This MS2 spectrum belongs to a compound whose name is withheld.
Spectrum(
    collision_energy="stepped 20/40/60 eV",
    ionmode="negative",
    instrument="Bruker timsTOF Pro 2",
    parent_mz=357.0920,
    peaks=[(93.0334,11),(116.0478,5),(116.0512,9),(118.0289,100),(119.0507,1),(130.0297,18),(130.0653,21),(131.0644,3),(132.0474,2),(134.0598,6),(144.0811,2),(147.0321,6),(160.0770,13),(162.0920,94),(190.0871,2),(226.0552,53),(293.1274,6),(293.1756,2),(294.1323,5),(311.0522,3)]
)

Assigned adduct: [M-H]-. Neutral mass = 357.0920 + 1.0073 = 358.0993 Da.
Accurate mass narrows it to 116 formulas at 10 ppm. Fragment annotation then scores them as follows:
C11H18N8O2S2 -0.4 ppm, 98%
C17H16FN4O2P -0.6 ppm, 97%
C18H18N2O4S +1.5 ppm, 98%
C15H19FN2O5S -1.7 ppm, 98%
No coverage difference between C18H18N2O4S and C11H18N8O2S2 was observed; formula = C18H18N2O4S (+1.5 ppm, RDBE 11).
Which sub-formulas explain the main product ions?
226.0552 C10H12NO3S-, loss of C8H5NO
162.0920 C10H12NO-, loss of C8H5NO3S
160.0770 C10H10NO-, loss of C8H7NO3S
130.0653 C9H8N-, loss of C9H9NO4S
130.0297 C8H4NO-, loss of C10H13NO3S
118.0289 C7H4NO-, loss of C11H13NO3S
116.0512 C8H6N-, loss of C10H11NO4S
Possible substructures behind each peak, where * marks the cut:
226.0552 *S(=O)(=O)N1CC(CO)Cc2ccccc21
162.0920 *N1CC(CO)Cc2ccccc21
160.0770 *N1CC(CO)Cc2ccccc21
130.0653 *C1Cc2ccccc2N(*)C1
Hit: {1-[(1,2-benzoxazol-3-yl)methanesulfonyl]-1,2,3,4-tetrahydroquinolin-3-yl}methanol, C18H18N2O4S, O=S(=O)(Cc1noc2ccccc12)N1CC(CO)Cc2ccccc21
